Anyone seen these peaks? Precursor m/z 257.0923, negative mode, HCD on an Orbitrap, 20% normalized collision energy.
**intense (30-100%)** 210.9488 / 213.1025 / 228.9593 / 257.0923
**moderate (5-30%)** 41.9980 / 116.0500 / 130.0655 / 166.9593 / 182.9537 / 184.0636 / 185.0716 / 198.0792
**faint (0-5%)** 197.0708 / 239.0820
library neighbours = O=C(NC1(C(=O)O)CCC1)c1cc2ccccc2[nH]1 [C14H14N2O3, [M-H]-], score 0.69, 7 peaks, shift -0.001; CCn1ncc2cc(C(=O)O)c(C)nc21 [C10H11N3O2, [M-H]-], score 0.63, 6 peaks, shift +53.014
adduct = [M-H]-
neutral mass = 258.1004
formula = C14H14N2O3
